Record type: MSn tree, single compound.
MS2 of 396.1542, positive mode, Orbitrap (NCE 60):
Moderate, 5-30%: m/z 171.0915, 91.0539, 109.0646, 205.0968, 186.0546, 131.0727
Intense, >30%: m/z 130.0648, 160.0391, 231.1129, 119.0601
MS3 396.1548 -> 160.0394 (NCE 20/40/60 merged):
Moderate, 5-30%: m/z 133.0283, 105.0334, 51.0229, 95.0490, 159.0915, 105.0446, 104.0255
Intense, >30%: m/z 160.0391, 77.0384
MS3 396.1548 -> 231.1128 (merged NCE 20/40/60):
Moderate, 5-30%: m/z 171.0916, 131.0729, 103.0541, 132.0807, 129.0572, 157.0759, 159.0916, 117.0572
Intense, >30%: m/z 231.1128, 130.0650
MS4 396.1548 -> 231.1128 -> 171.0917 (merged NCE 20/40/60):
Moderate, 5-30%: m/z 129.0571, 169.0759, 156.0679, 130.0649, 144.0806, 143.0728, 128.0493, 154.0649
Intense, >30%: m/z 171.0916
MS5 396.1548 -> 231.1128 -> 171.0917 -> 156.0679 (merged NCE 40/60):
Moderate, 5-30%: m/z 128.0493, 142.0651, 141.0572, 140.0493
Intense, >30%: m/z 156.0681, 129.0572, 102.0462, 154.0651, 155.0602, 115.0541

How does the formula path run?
C21H22N3O5+ -(C12H16N2O3)-> C9H6NO2+
C21H22N3O5+ -(C8H7NO3)-> C13H15N2O2+ -(C2H4O2)-> C11H11N2+ -(CH3)-> C10H8N2+
ADDUCT: [M+H]+
FORMULA: C21H21N3O5
SMILES: O=C1c2ccccc2C(=O)N1CC(O)CNc1ccc(N2CCOCC2=O)cc1
